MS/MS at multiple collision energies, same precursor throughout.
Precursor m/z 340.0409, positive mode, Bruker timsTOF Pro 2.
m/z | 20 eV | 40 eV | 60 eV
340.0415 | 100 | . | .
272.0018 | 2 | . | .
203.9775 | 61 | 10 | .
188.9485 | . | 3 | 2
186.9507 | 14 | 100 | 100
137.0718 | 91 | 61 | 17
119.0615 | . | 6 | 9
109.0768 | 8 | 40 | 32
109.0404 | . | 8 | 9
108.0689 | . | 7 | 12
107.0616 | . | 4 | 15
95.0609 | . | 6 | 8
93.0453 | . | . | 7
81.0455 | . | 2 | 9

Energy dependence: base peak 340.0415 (C12H15BrN5O2+) at low CE -> 186.9507 (C5H4BrN2O+) at high CE.
1. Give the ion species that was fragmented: [M+H]+
2. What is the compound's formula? C12H14BrN5O2
3. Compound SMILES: Cn1cc(Br)c(C(=O)NC2(c3ncc[nH]3)CCOC2)n1
4. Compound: 4-bromo-N-[3-(1H-imidazol-2-yl)oxolan-3-yl]-1-methyl-1H-pyrazole-3-carboxamide
